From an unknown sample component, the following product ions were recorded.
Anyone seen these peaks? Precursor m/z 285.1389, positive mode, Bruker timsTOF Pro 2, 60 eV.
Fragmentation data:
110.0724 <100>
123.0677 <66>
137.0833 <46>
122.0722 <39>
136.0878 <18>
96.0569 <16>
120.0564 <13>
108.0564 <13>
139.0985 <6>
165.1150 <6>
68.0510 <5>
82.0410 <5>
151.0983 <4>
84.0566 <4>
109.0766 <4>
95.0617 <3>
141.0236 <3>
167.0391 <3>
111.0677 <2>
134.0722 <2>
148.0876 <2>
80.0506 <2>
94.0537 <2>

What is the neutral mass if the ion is [M+H]+? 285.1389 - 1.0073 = 284.1316 Da.
Accurate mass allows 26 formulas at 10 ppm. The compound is C12H20N4O2S (+3.3 ppm, 5 rings plus double bonds).
Here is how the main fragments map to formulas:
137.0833 C6H9N4+, loss of C6H12O2S
136.0878 C7H10N3+, loss of C5H11NO2S
123.0677 C5H7N4+, loss of C7H14O2S
122.0722 C6H8N3+, loss of C6H13NO2S
110.0724 C5H8N3+, loss of C7H13NO2S
Fragments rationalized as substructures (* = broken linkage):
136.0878 *c1nnc(C2CCC2)n1C
122.0722 *c1nnc(C2CCC2)n1*
These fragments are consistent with N-[(5-cyclobutyl-4-methyl-4H-1,2,4-triazol-3-yl)methyl]but-3-ene-1-sulfonamide, C12H20N4O2S (C=CCCS(=O)(=O)NCc1nnc(C2CCC2)n1C).
